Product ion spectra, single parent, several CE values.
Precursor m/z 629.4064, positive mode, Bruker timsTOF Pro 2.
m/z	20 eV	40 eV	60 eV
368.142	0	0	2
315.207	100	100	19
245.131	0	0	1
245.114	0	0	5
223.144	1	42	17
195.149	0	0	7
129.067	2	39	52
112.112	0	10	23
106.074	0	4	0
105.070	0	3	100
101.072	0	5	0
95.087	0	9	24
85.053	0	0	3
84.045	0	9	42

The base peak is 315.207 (C19H27N2O2+) when the collision energy is low and 105.070 (C8H9+) when it is high.
{"adduct": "[2M+H]+", "fragments": "315.207 C19H27N2O2+, 223.144 C12H19N2O2+, 129.067 C5H9N2O2+, 112.112 C7H14N+, 105.070 C8H9+, 95.087 C7H11+, 84.045 C4H6NO+", "formula": "C19H26N2O2", "smiles": "Cc1ccccc1C1(CNC(=O)C2CCC(=O)N2)CCCCC1"}
